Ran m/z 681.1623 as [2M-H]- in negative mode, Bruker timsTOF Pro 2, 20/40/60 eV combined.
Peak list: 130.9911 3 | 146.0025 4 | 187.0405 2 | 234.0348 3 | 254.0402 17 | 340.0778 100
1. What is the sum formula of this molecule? C14H16FN3O4S
2. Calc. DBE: 8
3. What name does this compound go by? 4-fluoro-3-{[1-(propan-2-yl)-1H-imidazole-4-sulfonamido]methyl}benzoic acid
4. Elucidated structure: CC(C)n1cnc(S(=O)(=O)NCc2cc(C(=O)O)ccc2F)c1
